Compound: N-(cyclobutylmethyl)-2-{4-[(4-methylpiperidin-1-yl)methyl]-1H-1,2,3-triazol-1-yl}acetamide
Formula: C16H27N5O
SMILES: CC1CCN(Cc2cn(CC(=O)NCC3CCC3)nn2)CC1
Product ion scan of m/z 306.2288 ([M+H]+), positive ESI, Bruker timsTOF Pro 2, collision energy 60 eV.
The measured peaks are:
70.0661[10] [C4H8N+] / 80.0506[8] [C5H6N+] / 94.0664[12] [C6H8N+] / 95.0609[17]
96.0686[10] / 98.0977[8] [C6H12N+] / 100.1131[10] [C6H14N+] / 109.0765[9]
110.0970[9] [C7H12N+] / 112.1131[100] [C7H14N+] / 136.1126[13] / 151.1239[18]
Ion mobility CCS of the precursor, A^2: 186.2
